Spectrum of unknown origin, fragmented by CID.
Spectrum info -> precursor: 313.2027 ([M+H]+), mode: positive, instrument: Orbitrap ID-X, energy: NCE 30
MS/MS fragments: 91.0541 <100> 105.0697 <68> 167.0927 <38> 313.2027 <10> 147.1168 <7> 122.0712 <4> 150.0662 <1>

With [M+H]+ as the ion type, we get M = 313.2027 - 1.0073 = 312.1954.
Only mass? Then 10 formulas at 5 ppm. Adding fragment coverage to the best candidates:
C18H24N4O +1.3 ppm, 100%
C15H25FN4O2 -2.3 ppm, 100%
C18H32S2 +2.8 ppm, 98%
C16H29N2O2P -4.0 ppm, 80%
C17H29ClN2O -4.5 ppm, 80%
Tied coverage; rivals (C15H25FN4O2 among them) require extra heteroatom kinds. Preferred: C18H24N4O, +1.3 ppm, RDBE 9.
Annotated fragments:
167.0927 C7H11N4O+, loss of C11H14
147.1168 C11H15+, loss of C7H10N4O
122.0712 C6H8N3+, loss of C12H17NO
105.0697 C8H9+, loss of C10H16N4O
91.0541 C7H7+, loss of C11H18N4O; benzyl/tropylium
Fragmentation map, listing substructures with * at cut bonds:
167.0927 *NC(=O)C1CCn2ncnc2C1
147.1168 *C(CC(C)C)c1ccccc1
122.0712 *C1CCn2ncnc2C1
105.0697 *CC(*)c1ccccc1
The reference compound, CC(C)CC(NC(=O)C1CCn2ncnc2C1)c1ccccc1, has the formula C18H24N4O.
Isomers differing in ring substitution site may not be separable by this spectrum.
